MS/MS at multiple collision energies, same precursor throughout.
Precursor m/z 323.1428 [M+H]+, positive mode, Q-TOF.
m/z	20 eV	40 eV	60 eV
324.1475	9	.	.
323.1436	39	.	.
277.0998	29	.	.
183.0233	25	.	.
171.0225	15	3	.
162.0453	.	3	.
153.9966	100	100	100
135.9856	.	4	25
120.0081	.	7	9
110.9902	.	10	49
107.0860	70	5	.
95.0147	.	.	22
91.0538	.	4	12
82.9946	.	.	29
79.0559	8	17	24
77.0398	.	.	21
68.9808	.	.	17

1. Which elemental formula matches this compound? C16H22N2O3S
2. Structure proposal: CCOC1CC(NC(=O)c2cc(C(N)=O)cs2)C12CCCC2
